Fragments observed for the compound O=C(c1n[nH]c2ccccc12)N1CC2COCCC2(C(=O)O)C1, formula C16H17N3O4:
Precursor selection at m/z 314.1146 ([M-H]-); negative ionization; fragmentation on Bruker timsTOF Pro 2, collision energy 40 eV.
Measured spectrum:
mz & Height \\
117.046 & 999 \\
270.124 & 204 \\
170.082 & 114 \\
240.114 & 70 \\
160.051 & 65 \\
Collision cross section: 183.4
